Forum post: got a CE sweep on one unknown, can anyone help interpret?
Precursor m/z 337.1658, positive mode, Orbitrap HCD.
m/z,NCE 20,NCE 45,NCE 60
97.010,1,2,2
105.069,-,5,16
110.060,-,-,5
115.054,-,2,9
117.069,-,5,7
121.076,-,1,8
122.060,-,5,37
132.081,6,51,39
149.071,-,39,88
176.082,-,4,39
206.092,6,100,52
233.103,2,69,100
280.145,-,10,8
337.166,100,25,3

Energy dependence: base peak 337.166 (C19H21N4O2+) at low CE -> 233.103 (C11H13N4O2+) at high CE.
Precursor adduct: [M+H]+. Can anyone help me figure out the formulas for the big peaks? 233.103 C11H13N4O2+, 206.092 C10H12N3O2+, 176.082 C9H10N3O+, 132.081 C9H10N+, 105.069 C8H9+. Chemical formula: C19H20N4O2. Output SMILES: Cc1cnc2c(c1N1CCc3ccccc3C1)c(=O)n(C)c(=O)n2C.
